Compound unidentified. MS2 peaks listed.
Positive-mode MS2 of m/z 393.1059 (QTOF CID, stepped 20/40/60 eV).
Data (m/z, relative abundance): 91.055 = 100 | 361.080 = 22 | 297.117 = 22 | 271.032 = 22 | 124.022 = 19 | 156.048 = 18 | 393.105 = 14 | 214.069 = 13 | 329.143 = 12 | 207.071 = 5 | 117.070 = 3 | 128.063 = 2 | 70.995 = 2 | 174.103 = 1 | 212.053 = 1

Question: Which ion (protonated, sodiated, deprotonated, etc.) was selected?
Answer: [M+H]+
Question: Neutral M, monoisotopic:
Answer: 392.0977
Question: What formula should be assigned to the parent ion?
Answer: C17H21N4O3S2+
Question: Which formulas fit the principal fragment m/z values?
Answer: 361.080 C16H17N4O2S2+, 124.022 C6H6NS+, 91.055 C7H7+
Question: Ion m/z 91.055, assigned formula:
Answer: C7H7+
Question: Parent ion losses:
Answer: CH4O (methanol) to 361.080
Question: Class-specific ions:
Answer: 91.055 = benzyl/tropylium
Question: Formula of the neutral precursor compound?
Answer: C17H20N4O3S2
Question: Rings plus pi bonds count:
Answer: 10
Question: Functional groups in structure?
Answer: methoxy, benzene ring, thiazole
Question: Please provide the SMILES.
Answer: COC(C)c1nc(CS(=O)(=O)c2nnc(C)n2Cc2ccccc2)cs1
